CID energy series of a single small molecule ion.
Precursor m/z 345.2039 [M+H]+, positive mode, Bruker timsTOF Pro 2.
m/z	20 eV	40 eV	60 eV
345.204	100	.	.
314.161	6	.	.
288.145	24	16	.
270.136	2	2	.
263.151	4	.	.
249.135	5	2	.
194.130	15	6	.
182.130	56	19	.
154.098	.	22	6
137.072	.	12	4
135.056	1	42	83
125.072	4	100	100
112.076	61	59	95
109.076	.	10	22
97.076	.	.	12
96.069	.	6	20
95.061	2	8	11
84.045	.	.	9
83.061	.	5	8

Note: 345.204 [C17H25N6O2+] is the top peak at low CE, replaced by 125.072 [C6H9N2O+] once the energy is high.
Can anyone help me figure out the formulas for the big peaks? 288.145 C14H18N5O2+, 194.130 C10H16N3O+, 182.130 C9H16N3O+, 154.098 C7H12N3O+, 137.072 C7H9N2O+, 135.056 C7H7N2O+, 125.072 C6H9N2O+, 112.076 C6H10NO+. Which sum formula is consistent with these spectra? C17H24N6O2. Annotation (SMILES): CN1CCOC(CNC(=O)c2n[nH]c3c2CCC3)C1c1cncn1C.
